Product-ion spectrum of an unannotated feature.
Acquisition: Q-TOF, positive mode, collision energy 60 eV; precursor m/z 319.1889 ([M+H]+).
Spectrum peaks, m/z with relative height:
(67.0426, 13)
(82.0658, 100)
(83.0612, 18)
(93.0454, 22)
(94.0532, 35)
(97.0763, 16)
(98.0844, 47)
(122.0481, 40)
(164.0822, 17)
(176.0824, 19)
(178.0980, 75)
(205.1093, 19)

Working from [M+H]+: M = 319.1889 - 1.0073 = 318.1816 Da.
Tolerance 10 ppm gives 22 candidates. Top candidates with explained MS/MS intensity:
C15H22N6O2 +3.8 ppm, 100%
C10H23ClN10 +6.5 ppm, 100%
C10H20F2N10 -7.6 ppm, 90%
Peak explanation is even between C15H22N6O2 and C10H23ClN10. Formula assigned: C15H22N6O2 (+3.8 ppm, RDBE 8).
Breaking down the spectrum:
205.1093 C10H13N4O+, loss of C5H10N2O
178.0980 C9H12N3O+, loss of C6H11N3O
176.0824 C9H10N3O+, loss of C6H13N3O
164.0822 C8H10N3O+, loss of C7H13N3O
98.0844 C5H10N2+, loss of C10H13N4O2
94.0532 C5H6N2+, loss of C10H17N4O2
93.0454 C5H5N2+, loss of C10H18N4O2
83.0612 C4H7N2+, loss of C11H16N4O2
82.0658 C5H8N+, loss of C10H15N5O2
Bond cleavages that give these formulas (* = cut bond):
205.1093 *N(C)CCN(*)c1nc(C)nc(OC)c1C
98.0844 *C1CN(*)CCN1C
Conclusion: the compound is COc1nc(C)nc(N2CCN(C)C(c3nc(C)no3)C2)c1C, formula C15H22N6O2.
Caveat: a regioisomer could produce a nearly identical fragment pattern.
